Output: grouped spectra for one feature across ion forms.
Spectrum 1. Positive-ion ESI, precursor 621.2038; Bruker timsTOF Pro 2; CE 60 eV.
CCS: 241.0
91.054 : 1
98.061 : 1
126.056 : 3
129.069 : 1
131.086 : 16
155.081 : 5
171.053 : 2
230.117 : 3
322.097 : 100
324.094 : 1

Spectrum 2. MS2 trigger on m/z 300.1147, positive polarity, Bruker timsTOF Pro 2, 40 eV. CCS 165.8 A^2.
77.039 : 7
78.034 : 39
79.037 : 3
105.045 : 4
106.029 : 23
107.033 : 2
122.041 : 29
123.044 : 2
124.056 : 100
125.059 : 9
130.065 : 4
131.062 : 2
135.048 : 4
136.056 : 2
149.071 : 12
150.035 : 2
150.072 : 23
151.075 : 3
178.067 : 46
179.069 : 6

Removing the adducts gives 299.1073 from 621.2038 as [2M+Na]+, 299.1074 from 300.1147 as [M+H]+.
{"formula": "C16H14FN3O2", "fragments": "from the [M+H]+ precursor, 178.067 C10H9FNO+, 150.072 C9H9FN+, 124.056 C7H7FN+, 122.041 C7H5FN+, 78.034 C5H4N+", "smiles": "O=C(NC1CCN(c2ccccc2F)C1=O)c1ccccn1"}
